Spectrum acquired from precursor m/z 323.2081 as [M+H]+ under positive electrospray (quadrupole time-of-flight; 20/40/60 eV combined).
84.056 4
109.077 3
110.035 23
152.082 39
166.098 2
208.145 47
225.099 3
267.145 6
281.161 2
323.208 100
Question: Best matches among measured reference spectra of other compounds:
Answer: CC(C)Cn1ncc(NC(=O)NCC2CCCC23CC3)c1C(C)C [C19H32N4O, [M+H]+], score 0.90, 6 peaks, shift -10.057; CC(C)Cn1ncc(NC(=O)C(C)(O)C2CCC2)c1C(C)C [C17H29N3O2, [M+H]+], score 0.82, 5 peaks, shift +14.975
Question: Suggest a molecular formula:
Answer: C16H26N4O3
Question: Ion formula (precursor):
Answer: C16H27N4O3+
Question: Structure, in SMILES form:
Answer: CC(C)Cn1ncc(NC(=O)NC2CC(C(=O)O)C2)c1C(C)C
